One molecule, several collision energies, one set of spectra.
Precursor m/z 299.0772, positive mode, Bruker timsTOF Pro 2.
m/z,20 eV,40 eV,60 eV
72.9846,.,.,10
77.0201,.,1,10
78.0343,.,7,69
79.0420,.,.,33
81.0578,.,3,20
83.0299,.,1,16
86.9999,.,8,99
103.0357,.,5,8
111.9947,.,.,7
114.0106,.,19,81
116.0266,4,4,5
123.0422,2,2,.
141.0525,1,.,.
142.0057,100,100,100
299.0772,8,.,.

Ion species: [M+H]+
Major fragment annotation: 142.0057 C6H5ClNO+; 114.0106 C5H5ClN+; 83.0299 C2H5F2O+; 81.0578 C5H7N+; 79.0420 C5H5N+; 78.0343 C5H4N+
Candidate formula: C11H14ClF3N2O2
SMILES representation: N(C(=O)c1cc(Cl)cn1C)C(CC)C(O)C(F)(F)F
